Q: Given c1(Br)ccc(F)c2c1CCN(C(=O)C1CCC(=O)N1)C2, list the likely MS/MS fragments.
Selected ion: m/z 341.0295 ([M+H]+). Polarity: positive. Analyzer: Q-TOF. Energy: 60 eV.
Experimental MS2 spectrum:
mass=84.044;height=100 = C4H6NO+
mass=122.053;height=7 = C8H7F+
mass=134.052;height=3 = C9H7F+
mass=135.048;height=2
mass=151.081;height=8
mass=200.969;height=5 = C8H7BrF+
mass=231.995;height=4
CCS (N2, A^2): 170.1
